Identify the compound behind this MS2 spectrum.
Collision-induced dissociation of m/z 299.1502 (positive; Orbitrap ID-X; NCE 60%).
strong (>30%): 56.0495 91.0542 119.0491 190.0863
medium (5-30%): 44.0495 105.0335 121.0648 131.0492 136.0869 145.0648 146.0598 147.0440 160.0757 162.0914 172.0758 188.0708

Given [M+H]+, one obtains M = 299.1502 - 1.0073 = 298.1429 Da.
Searched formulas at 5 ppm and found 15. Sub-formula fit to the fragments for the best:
C16H18N4O2 -0.2 ppm, 100%
C13H19FN4O3 -4.0 ppm, 95%
C9H15FN10O +5.0 ppm, 85%
Fragment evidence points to C16H18N4O2; deviation -0.2 ppm, 10 rings plus double bonds.
Fragment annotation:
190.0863 C11H12NO2+, loss of C5H7N3
160.0757 C10H10NO+, loss of C6H9N3O
119.0491 C8H7O+, loss of C8H12N4O
91.0542 C7H7+, loss of C9H12N4O2; benzyl/tropylium
56.0495 C3H6N+, loss of C13H13N3O2
The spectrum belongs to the C16H18N4O2 compound Cc1cnc(NCCN2Cc3ccccc3OCC2=O)nc1.
A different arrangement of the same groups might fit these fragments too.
